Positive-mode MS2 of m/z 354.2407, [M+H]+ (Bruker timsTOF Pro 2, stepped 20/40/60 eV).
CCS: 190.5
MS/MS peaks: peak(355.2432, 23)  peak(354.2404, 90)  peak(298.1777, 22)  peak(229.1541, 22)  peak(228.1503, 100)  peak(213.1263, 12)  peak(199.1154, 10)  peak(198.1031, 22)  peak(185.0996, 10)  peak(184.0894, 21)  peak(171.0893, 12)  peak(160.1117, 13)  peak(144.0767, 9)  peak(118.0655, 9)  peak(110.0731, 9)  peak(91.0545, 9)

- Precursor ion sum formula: C19H28N7+
- What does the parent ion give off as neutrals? C4H8 (butene) to 298.1777
- Which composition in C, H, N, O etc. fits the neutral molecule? C19H27N7
- Compound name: N-[(1-tert-butyl-1H-1,2,3,4-tetrazol-5-yl)methyl]-1-(2-methylphenyl)-5-propyl-1H-pyrazol-4-amine
- Suggested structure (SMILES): c1(NCc2nnnn2C(C)(C)C)cnn(-c2ccccc2C)c1CCC
